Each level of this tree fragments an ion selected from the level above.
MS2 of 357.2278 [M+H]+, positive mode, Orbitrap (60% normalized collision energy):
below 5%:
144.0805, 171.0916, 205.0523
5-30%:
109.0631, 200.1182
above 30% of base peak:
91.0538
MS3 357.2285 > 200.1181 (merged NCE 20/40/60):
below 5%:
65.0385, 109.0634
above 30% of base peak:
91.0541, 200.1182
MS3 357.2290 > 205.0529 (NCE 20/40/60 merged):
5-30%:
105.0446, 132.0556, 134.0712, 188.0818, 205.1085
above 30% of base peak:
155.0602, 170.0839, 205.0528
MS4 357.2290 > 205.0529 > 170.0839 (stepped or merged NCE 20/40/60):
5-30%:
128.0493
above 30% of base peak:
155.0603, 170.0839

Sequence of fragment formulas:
C20H29N4O2+ -(C8H15NO2)-> C12H14N3+
Q: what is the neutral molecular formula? C20H28N4O2. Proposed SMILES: CC(NC(=O)C(N)Cc1cn(Cc2ccccc2)cn1)C1CCOCC1.
